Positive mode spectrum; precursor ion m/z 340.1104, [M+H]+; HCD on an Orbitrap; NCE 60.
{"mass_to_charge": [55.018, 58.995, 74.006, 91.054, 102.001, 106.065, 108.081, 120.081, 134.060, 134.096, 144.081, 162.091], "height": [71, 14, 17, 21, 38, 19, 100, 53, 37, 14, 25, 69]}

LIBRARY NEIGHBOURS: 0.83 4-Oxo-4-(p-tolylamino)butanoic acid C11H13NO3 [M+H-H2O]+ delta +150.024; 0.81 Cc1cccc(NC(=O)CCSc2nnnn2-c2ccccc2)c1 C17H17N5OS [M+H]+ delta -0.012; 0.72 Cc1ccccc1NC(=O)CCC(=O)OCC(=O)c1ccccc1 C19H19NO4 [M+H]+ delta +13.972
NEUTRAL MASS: 339.1041
FORMULA: C18H17N3O2S
FRAGMENTS: 162.091 C10H12NO+, 120.081 C8H10N+, 108.081 C7H10N+, 102.001 C3H4NOS+, 55.018 C3H3O+
SMILES: Cc1ccccc1NC(=O)CCSc1nnc(-c2ccccc2)o1
